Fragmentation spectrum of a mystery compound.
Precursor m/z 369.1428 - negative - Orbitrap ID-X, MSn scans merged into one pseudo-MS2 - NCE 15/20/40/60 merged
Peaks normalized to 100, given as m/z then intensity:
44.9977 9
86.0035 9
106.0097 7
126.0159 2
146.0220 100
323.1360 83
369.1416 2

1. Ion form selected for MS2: [M+HCOO]-
2. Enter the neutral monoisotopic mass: 324.1449
3. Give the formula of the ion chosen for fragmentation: C18H20F3N2O3-
4. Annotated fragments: 146.0220 C6H3F3N-; 106.0097 C6HFN-
5. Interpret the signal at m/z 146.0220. C6H3F3N-
6. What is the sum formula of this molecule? C17H19F3N2O
7. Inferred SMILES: O=C(Nc1ccc(F)c(F)c1F)NC12CC3CC(CC(C3)C1)C2
